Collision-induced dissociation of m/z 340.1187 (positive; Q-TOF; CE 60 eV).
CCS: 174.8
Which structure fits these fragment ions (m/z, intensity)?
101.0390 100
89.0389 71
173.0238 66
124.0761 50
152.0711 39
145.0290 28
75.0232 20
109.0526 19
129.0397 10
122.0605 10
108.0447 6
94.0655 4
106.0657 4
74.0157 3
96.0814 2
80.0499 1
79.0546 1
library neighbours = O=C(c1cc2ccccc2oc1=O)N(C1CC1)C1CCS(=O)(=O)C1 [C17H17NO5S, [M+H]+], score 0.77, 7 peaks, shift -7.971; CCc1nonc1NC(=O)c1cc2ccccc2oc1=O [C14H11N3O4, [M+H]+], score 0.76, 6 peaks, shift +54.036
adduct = [M+H]+
candidate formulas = C16H18FNO6 (-1.2 ppm), C19H17NO5 (+2.2 ppm), C8H21F3N5O2PS (+2.5 ppm), C10H20F3NO8 (-7.9 ppm); 68 CHNOPSFCl formulas within 10 ppm
formula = C19H17NO5
fragments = 173.0238 C10H5O3+, 101.0390 C8H5+, 89.0389 C7H5+
smiles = COc1ccc(N(C)C(=O)c2cc3ccccc3oc2=O)cc1OC
